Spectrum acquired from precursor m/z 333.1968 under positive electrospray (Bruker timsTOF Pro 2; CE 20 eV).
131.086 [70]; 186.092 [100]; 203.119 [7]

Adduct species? [M+H]+
Mass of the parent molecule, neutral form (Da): 332.1889
Possible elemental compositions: C22H24N2O (+2.0 ppm), C15H21FN8 (+6.6 ppm), C9H26F2N8OS (-7.0 ppm); 26 CHNOPSFCl formulas within 10 ppm
Formula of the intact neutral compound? C22H24N2O
Write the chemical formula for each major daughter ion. 203.119 C12H15N2O+; 186.092 C12H12NO+; 131.086 C10H11+
Q: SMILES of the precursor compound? O=C(CCCc1c[nH]c2ccccc12)NC1CCCc2ccccc21
